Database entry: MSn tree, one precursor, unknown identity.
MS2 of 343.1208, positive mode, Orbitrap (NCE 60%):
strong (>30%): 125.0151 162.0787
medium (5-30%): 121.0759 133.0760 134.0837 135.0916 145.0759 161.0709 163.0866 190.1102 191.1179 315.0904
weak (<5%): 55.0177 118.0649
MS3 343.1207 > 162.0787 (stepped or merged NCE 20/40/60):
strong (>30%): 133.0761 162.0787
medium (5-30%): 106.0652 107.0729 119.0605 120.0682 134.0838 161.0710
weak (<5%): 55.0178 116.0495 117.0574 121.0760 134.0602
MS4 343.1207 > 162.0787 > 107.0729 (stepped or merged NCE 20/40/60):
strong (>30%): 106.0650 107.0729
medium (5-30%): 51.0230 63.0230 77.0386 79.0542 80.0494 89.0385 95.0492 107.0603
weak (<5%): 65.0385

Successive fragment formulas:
C19H20ClN2O2+ -(C10H10ClO)-> C9H10N2O+ -(C2HNO)-> C7H9N+
Q: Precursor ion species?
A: [M+H]+
Q: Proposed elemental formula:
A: C19H19ClN2O2
Q: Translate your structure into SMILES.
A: CCN1C(=O)CCc2cc(NC(=O)Cc3ccccc3Cl)ccc21
